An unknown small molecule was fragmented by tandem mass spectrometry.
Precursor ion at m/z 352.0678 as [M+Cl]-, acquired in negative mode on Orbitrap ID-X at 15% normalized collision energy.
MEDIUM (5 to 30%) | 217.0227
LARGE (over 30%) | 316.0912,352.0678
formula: C16H16FN3OS
groups: amide, benzene ring, imidazole, thiazole, aryl fluoride
smiles: CC(C)(C)NC(=O)c1csc2nc(-c3ccc(F)cc3)cn12
